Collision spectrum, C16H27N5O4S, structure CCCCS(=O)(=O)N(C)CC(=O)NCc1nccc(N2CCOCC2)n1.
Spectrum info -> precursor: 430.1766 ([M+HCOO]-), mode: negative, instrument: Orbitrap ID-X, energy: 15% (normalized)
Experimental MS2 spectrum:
strong (>30%): 44.9975
medium (5-30%): 384.1692 121.0315
